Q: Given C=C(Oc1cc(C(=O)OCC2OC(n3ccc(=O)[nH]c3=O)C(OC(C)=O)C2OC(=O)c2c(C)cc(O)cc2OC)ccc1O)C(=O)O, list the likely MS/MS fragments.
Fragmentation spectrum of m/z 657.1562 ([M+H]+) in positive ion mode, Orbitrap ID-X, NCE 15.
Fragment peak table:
abundant [over 30%]: [165.055]
less abundant [5 to 30%]: [545.132]
low abundance [up to 5%]: [139.039; 207.030]
